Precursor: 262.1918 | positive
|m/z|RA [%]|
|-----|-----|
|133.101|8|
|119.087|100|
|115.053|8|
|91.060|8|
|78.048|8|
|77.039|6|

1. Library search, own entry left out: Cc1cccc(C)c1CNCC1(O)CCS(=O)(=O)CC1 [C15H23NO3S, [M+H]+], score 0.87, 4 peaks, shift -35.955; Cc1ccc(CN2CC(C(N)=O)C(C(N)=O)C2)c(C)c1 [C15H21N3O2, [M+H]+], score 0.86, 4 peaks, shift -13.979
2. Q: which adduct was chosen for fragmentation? [M+H]+
3. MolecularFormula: C15H23N3O
4. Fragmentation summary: 133.101 C10H13+; 119.087 C9H11+; 115.053 C9H7+; 78.048 C6H6+; 77.039 C6H5+
5. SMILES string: c1c(C)ccc(CN2CCCN(C(N)=O)CC2)c1C
6. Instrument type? Bruker timsTOF Pro 2
7. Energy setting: 40 eV
8. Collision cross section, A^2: 160.2
